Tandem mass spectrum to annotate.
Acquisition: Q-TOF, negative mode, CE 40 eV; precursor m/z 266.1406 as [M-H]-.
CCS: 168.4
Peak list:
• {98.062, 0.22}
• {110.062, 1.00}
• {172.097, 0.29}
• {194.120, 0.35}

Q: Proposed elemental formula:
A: C14H21NO4
Q: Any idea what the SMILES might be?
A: O=C(O)CCN(CC1CCCO1)C(=O)C1CC=CC1
Q: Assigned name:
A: 3-[1-(cyclopent-3-en-1-yl)-N-[(oxolan-2-yl)methyl]formamido]propanoic acid
